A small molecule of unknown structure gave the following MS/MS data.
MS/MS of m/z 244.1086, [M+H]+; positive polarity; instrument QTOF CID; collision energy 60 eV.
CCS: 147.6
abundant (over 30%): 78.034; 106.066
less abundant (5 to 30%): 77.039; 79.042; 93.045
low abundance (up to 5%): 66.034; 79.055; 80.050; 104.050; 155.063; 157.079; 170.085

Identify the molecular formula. C13H13N3O2. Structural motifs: carboxylic acid; pyridine. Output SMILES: C(=O)(O)c1cccc(NC(C)c2ccccn2)n1.
